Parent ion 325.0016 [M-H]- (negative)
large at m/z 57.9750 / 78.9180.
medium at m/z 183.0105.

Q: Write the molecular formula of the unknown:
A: C13H15BrN2OS
Q: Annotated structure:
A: Cc1ccc(C(=O)NC(=S)N2CCCC2)cc1Br
Q: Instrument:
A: Orbitrap ID-X
Q: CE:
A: NCE 60%
